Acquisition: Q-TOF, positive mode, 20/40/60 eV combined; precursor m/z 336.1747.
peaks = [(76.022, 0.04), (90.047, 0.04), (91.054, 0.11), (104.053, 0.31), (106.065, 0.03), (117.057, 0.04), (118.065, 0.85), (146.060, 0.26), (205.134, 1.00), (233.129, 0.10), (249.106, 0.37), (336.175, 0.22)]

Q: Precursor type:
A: [M+H]+
Q: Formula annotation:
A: C17H25N3O2S
Q: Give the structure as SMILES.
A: CCCNC(=O)CNc1ccc(CC(=O)N2CCSCC2)cc1
Q: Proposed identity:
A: 2-({4-[2-oxo-2-(thiomorpholin-4-yl)ethyl]phenyl}amino)-N-propylacetamide
